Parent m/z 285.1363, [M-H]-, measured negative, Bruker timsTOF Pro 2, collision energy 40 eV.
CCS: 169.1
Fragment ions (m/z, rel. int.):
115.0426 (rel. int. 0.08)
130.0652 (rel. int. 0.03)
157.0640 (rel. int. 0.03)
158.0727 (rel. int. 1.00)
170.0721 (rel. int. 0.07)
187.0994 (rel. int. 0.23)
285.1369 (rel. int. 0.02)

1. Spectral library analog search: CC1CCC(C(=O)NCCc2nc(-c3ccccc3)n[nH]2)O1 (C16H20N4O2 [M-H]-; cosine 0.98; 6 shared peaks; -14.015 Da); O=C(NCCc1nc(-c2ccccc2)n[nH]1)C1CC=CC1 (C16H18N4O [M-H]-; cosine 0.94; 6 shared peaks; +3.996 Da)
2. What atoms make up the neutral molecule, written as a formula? C15H18N4O2
3. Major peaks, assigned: 187.0994 C10H11N4-; 170.0721 C10H8N3-; 158.0727 C9H8N3-
4. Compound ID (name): N-[2-(3-phenyl-1H-1,2,4-triazol-5-yl)ethyl]oxolane-2-carboxamide
5. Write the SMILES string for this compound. O=C(NCCc1nc(-c2ccccc2)n[nH]1)C1CCCO1
